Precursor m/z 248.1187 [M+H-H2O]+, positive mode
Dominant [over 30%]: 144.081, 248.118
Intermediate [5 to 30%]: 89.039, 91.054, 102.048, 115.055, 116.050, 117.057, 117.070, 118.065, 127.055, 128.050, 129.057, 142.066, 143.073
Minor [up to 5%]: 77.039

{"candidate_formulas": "C16H15N3O (+1.8 ppm), C8H19N5O3S (+4.3 ppm), C12H21ClFNO2 (-9.4 ppm); 12 CHNOPSFCl formulas within 10 ppm", "formula": "C16H15N3O", "fragments": "144.081 C10H10N+, 143.073 C10H9N+, 142.066 C10H8N+, 129.057 C9H7N+, 128.050 C9H6N+, 117.057 C8H7N+, 116.050 C8H6N+, 115.055 C9H7+", "diagnostic_ions": "77.039 = phenyl", "smiles": "CCn1ccc2cc(NC(=O)c3ccccn3)ccc21", "name": "N-(1-ethyl-1H-indol-5-yl)pyridine-2-carboxamide", "instrument": "Bruker timsTOF Pro 2", "collision_energy": "stepped 20/40/60 eV", "ccs": "159.3"}
